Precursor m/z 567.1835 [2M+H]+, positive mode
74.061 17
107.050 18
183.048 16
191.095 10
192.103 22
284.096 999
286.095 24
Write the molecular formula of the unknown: C13H17NO4S. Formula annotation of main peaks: 284.096 C13H18NO4S+. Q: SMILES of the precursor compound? CCS(=O)(=O)c1ccc(CC(=O)N2CC(O)C2)cc1. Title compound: 2-[4-(ethanesulfonyl)phenyl]-1-(3-hydroxyazetidin-1-yl)ethan-1-one. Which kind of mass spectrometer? Bruker timsTOF Pro 2. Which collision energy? stepped 20/40/60 eV. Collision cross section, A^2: 221.6.
